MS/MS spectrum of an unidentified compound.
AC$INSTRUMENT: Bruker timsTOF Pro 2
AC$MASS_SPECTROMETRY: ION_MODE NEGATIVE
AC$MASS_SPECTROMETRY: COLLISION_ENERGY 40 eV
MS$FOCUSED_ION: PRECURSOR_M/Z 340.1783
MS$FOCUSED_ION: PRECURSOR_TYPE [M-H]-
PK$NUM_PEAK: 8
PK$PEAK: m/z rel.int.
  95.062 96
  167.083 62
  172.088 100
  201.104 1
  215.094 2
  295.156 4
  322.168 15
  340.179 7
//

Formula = C18H23N5O2
Smiles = Cc1cc(C)n(-c2ccc(C(=O)NC3(C(N)=O)CCCCC3)cn2)n1
